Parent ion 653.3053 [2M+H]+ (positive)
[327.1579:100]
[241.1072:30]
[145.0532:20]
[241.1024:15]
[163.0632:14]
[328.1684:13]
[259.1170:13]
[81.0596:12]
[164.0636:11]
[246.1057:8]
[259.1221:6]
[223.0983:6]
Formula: C16H18N6O2
Fragments: 241.1072 C13H13N4O+; 223.0983 C13H11N4+; 163.0632 C7H7N4O+
Smiles: O=C(NC1CC(Cn2ccnc2)CC1O)c1ccn2ccnc2n1
Name: rac-N-[(1R,2R)-2-hydroxy-4-[(1H-imidazol-1-yl)methyl]cyclopentyl]imidazo[1,2-a]pyrimidine-7-carboxamide
Instrument: Bruker timsTOF Pro 2
Collision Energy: 60 eV
Ccs: 241.2
